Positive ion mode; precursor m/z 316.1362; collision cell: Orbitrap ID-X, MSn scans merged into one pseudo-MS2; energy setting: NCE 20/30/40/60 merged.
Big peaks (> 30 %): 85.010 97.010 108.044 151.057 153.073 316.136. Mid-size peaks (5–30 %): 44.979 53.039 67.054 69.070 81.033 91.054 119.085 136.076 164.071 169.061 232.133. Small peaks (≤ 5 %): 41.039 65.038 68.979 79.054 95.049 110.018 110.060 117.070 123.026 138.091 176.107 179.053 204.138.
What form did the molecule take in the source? [M+H]+. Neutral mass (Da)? 315.1293. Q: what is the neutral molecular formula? C18H21NO2S. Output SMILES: CCOc1ccc(NC(=O)C2(c3cccs3)CCCC2)cc1.
